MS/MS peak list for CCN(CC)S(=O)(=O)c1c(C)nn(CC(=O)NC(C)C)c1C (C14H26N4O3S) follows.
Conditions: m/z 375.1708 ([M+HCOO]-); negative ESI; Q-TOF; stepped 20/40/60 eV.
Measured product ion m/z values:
329.1657 / 100, 244.1122 / 40, 172.0311 / 30, 173.0393 / 26, 109.0754 / 12, 108.0692 / 8
